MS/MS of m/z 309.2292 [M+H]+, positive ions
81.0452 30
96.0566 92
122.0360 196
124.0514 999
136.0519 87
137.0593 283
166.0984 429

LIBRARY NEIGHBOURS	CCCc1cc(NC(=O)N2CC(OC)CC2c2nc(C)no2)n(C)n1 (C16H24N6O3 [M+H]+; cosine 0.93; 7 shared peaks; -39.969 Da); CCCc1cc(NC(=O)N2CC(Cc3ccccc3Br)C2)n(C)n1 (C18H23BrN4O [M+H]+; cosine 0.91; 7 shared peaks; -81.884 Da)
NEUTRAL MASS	308.2212
FORMULA	C16H28N4O2
SMILES	CCCc1cc(NC(=O)N2CC(C)(C)OC(C)(C)C2)n(C)n1
NAME	2,2,6,6-tetramethyl-N-(1-methyl-3-propyl-1H-pyrazol-5-yl)morpholine-4-carboxamide
INSTRUMENT	Bruker timsTOF Pro 2
COLLISION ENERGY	60 eV
CCS	184.1
